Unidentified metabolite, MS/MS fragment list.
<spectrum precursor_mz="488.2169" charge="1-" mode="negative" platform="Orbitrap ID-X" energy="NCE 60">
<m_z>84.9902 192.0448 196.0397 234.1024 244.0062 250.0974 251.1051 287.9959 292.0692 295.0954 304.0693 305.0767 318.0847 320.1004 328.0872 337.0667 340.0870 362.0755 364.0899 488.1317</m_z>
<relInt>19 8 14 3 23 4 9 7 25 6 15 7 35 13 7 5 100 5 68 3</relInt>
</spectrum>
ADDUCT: [M-H]-
NEUTRAL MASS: 489.2239
PRECURSOR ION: C26H29F3N3O3-
FRAGMENTS: 362.0755 C17H11F3N3O3-, 196.0397 C12H6NO2-, 84.9902 CF3O-
FORMULA: C26H30F3N3O3
RDBE: 12
GROUPS: carboxylic acid; aniline nitrogen; benzene ring; imidazole; trifluoromethyl
SMILES: CC1CC(n2c(Nc3ccc(OC(F)(F)F)cc3)nc3cc(CCC(=O)O)ccc32)CC(C)(C)C1
